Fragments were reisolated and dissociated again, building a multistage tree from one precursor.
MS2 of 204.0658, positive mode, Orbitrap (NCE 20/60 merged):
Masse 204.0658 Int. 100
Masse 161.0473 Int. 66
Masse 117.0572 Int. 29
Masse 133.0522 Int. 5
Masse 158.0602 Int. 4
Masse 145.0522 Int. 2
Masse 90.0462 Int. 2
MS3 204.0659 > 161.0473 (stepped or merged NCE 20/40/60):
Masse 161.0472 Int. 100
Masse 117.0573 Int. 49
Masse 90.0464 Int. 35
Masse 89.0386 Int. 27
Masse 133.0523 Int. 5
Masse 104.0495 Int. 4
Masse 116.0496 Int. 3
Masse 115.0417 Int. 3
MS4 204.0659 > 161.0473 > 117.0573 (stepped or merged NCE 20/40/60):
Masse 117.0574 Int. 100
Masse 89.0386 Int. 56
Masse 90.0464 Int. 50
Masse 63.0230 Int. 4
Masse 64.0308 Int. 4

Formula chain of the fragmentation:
C11H10NO3+ -(C2H3O)-> C9H7NO2+ -(CO2)-> C8H7N+
What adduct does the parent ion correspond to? [M+H]+. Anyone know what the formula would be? C11H9NO3. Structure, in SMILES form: COc1ccc2nccc(C(=O)O)c2c1. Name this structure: Quininic acid.
